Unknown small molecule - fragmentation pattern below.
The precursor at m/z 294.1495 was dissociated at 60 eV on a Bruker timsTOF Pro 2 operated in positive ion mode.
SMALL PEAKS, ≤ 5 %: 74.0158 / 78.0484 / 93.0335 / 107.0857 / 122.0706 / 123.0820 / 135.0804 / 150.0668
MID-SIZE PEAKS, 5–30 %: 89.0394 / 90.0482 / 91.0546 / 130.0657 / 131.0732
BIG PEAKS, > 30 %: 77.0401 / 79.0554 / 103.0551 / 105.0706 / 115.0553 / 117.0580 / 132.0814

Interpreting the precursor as [M+H-NH3]+ gives M = 294.1495 + 16.0193, i.e. 310.1688 Da.
Formula: C19H22N2O2, +2.1 ppm, RDBE 10 (one of 26 candidates at 10 ppm).
Product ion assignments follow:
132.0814 C9H10N+, loss of C10H10O2
117.0580 C8H7N+, loss of C11H13O2
115.0553 C9H7+, loss of C10H13NO2
105.0706 C8H9+, loss of C11H11NO2
77.0401 C6H5+, loss of C13H15NO2; phenyl
Interpreted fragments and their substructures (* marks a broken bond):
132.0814 *C1Cc2ccccc2C1N
117.0580 *Cc1ccccc1C(*)N
115.0553 *C1Cc2ccccc2C1*
105.0706 *Cc1cc(C)ccc1*
Everything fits N-[(1R,2R)-1-amino-2,3-dihydro-1H-inden-2-yl]-2-(2-methoxy-5-methylphenyl)acetamide, C19H22N2O2, SMILES COc1ccc(C)cc1CC(=O)NC1Cc2ccccc2C1N.
